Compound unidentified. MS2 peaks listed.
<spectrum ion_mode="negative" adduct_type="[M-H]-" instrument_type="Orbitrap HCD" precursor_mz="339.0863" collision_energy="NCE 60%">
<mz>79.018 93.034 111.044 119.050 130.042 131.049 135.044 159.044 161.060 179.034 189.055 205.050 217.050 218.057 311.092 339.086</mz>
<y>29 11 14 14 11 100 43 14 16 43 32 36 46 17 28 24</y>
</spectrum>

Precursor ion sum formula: C19H15O6-. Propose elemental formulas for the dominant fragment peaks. 311.092 C18H15O5-; 218.057 C12H10O4-; 217.050 C12H9O4-; 205.050 C11H9O4-; 189.055 C11H9O3-; 161.060 C10H9O2-; 135.044 C8H7O2-; 79.018 C5H3O-. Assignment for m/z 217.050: C12H9O4-. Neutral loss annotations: CO (carbon monoxide) to 311.092. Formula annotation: C19H16O6. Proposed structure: Cc1c(O)c(C)c2occ(Cc3ccc4c(c3)OCO4)c(=O)c2c1O. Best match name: Methylophiopogonone A. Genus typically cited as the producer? Ophiopogon.
